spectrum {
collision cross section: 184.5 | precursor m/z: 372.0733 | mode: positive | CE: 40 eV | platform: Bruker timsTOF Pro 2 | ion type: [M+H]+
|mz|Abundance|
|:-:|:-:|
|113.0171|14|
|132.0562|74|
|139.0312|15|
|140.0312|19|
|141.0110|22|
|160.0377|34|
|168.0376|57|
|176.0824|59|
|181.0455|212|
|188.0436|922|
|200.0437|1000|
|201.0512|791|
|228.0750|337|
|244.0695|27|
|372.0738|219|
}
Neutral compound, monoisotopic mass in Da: 371.0648. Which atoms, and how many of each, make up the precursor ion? C16H14ClF3N3O2+. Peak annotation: 228.0750 C10H9F3N3+; 200.0437 C8H5F3N3+; 188.0436 C7H5F3N3+. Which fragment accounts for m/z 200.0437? C8H5F3N3+. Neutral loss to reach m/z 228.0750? C6H5ClO2. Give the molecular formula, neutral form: C16H13ClF3N3O2. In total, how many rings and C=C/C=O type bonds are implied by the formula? 10. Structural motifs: alcohol; benzene ring; pyridine; pyrazole; trifluoromethyl; aryl chloride. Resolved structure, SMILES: OC(COc1ccc(Cl)cc1)Cn1nc(C(F)(F)F)c2cnccc21. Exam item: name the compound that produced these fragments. 1-(4-chlorophenoxy)-3-[3-(trifluoromethyl)-1H-pyrazolo[4,3-c]pyridin-1-yl]propan-2-ol.
